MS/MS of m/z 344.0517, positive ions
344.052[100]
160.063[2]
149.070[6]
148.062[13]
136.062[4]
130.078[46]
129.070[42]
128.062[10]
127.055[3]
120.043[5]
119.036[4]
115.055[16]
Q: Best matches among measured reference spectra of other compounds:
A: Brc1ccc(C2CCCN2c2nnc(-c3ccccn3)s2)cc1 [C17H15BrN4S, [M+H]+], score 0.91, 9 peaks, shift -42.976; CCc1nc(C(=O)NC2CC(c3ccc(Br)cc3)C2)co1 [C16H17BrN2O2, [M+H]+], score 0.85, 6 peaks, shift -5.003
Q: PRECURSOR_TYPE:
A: [M+H]+
Q: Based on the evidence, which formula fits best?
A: C15H14BrN5
Q: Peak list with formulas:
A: 149.070 C6H7N5+; 148.062 C6H6N5+; 136.062 C5H6N5+; 130.078 C10H10+; 129.070 C10H9+; 128.062 C10H8+; 120.043 C5H4N4+; 115.055 C9H7+
Q: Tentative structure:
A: Brc1ccccc1C1CCCN1c1ncnc2[nH]ncc12
Q: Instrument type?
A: Bruker timsTOF Pro 2
Q: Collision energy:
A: 20/40/60 eV combined
Q: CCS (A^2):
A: 167.1
